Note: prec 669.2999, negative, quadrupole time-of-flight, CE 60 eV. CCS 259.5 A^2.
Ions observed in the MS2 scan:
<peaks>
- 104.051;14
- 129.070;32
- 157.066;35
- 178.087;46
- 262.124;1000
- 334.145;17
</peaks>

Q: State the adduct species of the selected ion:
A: [2M-H]-
Q: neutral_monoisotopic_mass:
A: 335.1521
Q: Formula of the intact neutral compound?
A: C21H21NO3
Q: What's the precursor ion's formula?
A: C42H41N2O6-
Q: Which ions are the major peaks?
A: 262.124 C18H16NO-, 178.087 C10H12NO2-, 157.066 C11H9O-, 129.070 C10H9-
Q: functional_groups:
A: carboxylic acid; amide; benzene ring
Q: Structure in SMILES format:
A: C(=O)(O)CCN(Cc1ccccc1)C(=O)C1C2Cc3ccccc3C21
